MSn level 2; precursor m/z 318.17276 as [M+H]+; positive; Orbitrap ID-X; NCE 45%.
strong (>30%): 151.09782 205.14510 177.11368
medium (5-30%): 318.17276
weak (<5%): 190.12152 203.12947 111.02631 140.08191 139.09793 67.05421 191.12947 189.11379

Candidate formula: C16H20FN5O
Q: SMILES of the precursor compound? CN(C)c1ccnc(N2CCC(COc3ccc(F)cn3)C2)n1
